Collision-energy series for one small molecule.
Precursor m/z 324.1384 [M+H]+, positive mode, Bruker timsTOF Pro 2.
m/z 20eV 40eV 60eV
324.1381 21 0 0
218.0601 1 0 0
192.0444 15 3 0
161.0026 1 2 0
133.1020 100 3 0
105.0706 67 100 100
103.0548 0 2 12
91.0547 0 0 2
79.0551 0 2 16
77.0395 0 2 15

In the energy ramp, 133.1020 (C10H13+) starts as the base peak and 105.0706 (C8H9+) ends as it.
Give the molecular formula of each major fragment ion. 133.1020 C10H13+; 105.0706 C8H9+; 103.0548 C8H7+; 79.0551 C6H7+; 77.0395 C6H5+
Formula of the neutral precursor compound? C15H21N3O3S
Write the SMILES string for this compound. c1(S(=O)(=O)N(C)C(C)Cc2ccc(C)cc2)c(N)noc1C
